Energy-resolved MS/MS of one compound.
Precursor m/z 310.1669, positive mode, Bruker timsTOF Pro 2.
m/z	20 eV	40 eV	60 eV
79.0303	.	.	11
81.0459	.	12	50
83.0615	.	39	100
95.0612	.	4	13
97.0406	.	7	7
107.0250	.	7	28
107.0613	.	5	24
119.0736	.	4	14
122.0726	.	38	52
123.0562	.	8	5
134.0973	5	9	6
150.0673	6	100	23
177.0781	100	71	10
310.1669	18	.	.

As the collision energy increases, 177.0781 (C8H9N4O+) gives way to 83.0615 (C4H7N2+) as the dominant ion.
{"adduct": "[M+H]+", "fragments": "177.0781 C8H9N4O+, 119.0736 C8H9N+, 95.0612 C5H7N2+, 83.0615 C4H7N2+", "formula": "C17H19N5O", "smiles": "Cc1noc2ncnc(N3CCN(C)CC3c3ccccc3)c12"}
